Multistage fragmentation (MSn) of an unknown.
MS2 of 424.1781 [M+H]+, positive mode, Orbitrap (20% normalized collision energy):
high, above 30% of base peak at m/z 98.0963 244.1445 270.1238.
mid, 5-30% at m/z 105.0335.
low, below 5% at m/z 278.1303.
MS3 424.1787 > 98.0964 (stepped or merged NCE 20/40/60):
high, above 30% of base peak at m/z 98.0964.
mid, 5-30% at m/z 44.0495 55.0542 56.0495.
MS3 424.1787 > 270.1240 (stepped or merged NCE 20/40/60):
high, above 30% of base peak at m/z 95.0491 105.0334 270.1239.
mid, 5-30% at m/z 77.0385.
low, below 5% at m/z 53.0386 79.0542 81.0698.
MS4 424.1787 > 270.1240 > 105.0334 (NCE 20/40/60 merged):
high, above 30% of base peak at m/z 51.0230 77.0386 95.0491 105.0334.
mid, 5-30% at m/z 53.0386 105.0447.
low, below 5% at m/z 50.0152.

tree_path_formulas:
C22H23FN5O3+ -(C16H11FN4O3)-> C6H12N+
C22H23FN5O3+ -(C7H7FN2O)-> C15H16N3O2+ -(C8H11N3O)-> C7H5O+
formula: C22H22FN5O3
smiles: NC(=O)c1cc(NC(=O)N2CCCCCC2c2noc(-c3ccccc3)n2)ccc1F
